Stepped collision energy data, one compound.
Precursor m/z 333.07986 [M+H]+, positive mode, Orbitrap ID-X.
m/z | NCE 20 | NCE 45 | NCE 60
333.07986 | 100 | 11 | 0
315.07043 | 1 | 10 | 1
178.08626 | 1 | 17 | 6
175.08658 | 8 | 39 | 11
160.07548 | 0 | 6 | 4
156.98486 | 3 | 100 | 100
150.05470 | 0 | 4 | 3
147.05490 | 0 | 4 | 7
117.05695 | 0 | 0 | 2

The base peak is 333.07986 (C17H15ClFN2O2+) when the collision energy is low and 156.98486 (C7H3ClFO+) when it is high.
Fragments	175.08658 C10H11N2O+, 156.98486 C7H3ClFO+
Formula	C17H14ClFN2O2
Smiles	CCN1C(=O)Cc2cc(NC(=O)c3c(F)cccc3Cl)ccc21
